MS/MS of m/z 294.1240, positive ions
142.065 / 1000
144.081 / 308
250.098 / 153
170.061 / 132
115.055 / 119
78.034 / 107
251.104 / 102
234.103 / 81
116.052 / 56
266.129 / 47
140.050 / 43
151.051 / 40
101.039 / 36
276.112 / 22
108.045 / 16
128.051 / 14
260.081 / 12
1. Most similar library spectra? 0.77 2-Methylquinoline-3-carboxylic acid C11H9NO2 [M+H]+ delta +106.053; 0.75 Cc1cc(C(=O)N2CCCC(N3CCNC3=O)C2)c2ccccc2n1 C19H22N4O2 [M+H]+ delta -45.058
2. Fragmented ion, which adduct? [M+H]+
3. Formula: C17H15N3O2
4. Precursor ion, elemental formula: C17H16N3O2+
5. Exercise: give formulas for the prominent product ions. 250.098 C15H12N3O+; 144.081 C10H10N+; 142.065 C10H8N+
6. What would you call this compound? N-(3-methoxypyridin-2-yl)-2-methylquinoline-4-carboxamide
7. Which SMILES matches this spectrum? C(=O)(Nc1ncccc1OC)c1cc(C)nc2ccccc12
8. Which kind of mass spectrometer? Bruker timsTOF Pro 2
9. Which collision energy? 40 eV
10. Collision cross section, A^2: 169.2
